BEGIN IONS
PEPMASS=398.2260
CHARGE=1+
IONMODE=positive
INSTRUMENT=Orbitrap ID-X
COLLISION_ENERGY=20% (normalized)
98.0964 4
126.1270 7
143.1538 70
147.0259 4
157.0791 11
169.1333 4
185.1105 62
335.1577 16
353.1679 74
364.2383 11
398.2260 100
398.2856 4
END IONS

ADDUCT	[M+H]+
CANDIDATE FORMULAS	C23H31N3OS (-0.2 ppm), C15H35N5O3S2 (+1.5 ppm), C21H36NO2PS (-4.3 ppm), C13H32FN9S2 (-4.8 ppm); 29 CHNOPSFCl formulas within 5 ppm
FORMULA	C23H31N3OS
FRAGMENTS	353.1679 C21H25N2OS+, 185.1105 C9H17N2S+, 143.1538 C8H19N2+
NEUTRAL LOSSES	C2H7N (dimethylamine or ethylamine) to 353.1679
SMILES	CN(C)C1CCCCC1NC(=S)NC(c1ccccc1)C(O)c1ccccc1
